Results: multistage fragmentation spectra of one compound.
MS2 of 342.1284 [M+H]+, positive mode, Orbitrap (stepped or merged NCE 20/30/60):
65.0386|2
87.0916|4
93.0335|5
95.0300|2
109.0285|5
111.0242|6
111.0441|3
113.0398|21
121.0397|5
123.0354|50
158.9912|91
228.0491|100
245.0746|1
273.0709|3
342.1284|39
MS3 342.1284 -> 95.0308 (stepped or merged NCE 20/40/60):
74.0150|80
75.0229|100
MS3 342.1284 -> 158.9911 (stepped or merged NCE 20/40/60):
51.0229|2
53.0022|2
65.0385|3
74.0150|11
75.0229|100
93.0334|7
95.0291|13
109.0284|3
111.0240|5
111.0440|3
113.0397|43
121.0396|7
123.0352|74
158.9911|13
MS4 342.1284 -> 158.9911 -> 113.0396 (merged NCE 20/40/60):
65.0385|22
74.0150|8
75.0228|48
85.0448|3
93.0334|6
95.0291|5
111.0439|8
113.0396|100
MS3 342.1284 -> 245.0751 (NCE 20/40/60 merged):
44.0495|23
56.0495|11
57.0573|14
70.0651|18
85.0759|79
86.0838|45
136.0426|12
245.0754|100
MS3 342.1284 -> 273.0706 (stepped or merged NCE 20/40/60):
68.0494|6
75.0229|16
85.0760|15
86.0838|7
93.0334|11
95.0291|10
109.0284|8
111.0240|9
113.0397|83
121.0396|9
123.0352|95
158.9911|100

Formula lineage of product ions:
C15H21FN3O3S+ -(C9H17N3O)-> C6H4FO2S+
C15H21FN3O3S+ -(C5H7NO)-> C10H14FN2O2S+
C15H21FN3O3S+ -(C4H7N)-> C11H14FN2O3S+
- Deduce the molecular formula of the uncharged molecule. C15H20FN3O3S
- Deduced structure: O=C(C1CCCN1S(=O)(=O)c1ccccc1F)N1CCNCC1
